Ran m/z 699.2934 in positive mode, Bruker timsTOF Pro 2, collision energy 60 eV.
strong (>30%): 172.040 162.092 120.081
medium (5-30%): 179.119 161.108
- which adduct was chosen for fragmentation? [2M+H]+
- Which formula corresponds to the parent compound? C20H19N3O3
- Which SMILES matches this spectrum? N(C(=O)c1c[nH]c(=O)c2ccccc12)C(CNC(C)=O)c1ccccc1
- Substance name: N-{2-[(1-oxo-1,2-dihydroisoquinolin-4-yl)formamido]-2-phenylethyl}acetamide
